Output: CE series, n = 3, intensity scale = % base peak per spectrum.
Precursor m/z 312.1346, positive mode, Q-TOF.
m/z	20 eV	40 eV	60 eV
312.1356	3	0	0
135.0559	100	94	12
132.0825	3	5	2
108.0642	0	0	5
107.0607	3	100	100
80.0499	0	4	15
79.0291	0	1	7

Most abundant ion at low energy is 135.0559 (C7H7N2O+); at high energy it is 107.0607 (C6H7N2+).
{"adduct": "[M+H]+", "fragments": "135.0559 C7H7N2O+; 107.0607 C6H7N2+; 80.0499 C5H6N+", "formula": "C17H17N3O3", "smiles": "O=C(O)C1c2ccccc2CCN1C(=O)CCc1ccncn1"}
